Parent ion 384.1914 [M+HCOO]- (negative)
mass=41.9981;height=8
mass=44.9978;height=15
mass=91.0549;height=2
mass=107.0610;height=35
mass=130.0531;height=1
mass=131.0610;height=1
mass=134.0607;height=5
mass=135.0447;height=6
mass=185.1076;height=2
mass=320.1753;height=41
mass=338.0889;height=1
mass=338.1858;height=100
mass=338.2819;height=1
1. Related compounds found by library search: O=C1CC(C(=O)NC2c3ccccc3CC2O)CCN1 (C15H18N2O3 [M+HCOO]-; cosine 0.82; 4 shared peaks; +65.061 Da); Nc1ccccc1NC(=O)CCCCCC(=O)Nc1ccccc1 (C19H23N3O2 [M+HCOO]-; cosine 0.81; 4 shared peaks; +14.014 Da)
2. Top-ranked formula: C20H25N3O2
3. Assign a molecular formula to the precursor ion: C21H26N3O4-
4. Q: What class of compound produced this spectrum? Benzene and substituted derivatives / Anilides
5. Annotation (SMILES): Cc1ccc(C(=O)NCCCCCC(=O)Nc2ccccc2N)cc1
6. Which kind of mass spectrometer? Orbitrap ID-X
7. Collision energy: NCE 15/20/60 merged
